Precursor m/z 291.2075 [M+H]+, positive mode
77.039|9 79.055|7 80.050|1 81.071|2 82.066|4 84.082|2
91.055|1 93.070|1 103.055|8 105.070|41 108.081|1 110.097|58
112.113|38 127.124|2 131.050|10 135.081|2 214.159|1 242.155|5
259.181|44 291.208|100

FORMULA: C17H26N2O2
PRECURSOR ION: C17H27N2O2+
GROUPS: amide, methoxy, secondary amine, benzene ring, piperidine
NAME: 2-[3-(methoxymethyl)phenyl]-N-[2-(piperidin-3-yl)ethyl]acetamide
SMILES: COCc1cccc(CC(=O)NCCC2CCCNC2)c1
INSTRUMENT: Bruker timsTOF Pro 2
COLLISION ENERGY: 20/40/60 eV combined
CCS: 163.9
